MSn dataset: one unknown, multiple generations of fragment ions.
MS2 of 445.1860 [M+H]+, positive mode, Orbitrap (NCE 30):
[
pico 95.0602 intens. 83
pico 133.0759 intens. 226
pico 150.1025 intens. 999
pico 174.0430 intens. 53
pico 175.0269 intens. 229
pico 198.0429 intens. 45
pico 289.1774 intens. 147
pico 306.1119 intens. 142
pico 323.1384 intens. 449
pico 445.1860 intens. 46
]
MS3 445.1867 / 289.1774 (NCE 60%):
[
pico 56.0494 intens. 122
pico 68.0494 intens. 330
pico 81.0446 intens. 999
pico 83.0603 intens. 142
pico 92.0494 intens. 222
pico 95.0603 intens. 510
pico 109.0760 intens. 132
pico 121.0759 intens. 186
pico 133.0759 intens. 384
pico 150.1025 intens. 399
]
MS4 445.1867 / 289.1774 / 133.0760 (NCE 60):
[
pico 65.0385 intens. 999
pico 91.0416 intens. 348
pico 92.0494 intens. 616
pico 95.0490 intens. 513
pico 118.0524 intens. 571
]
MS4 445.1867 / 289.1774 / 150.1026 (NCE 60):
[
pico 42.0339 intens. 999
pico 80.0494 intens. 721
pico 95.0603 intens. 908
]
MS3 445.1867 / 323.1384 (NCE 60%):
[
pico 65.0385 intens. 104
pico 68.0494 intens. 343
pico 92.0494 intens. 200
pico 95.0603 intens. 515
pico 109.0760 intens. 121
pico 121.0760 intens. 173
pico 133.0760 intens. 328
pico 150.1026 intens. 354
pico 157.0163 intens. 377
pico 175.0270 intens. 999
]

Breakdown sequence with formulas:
C20H26ClN8O2+, minus C6H5ClN2O gives C14H21N6O+, minus C6H12N4O gives C8H9N2+
C20H26ClN8O2+, minus C6H5ClN2O gives C14H21N6O+, minus C6H9N3O gives C8H12N3+
C20H26ClN8O2+, minus C6H6N2O gives C14H20ClN6O+
FORMULA	C20H25ClN8O2
SMILES	CCc1n[nH]c(C(=O)N2CC(NC(=O)CCc3cn[nH]c3)C(c3cnn(C)c3)C2)c1Cl
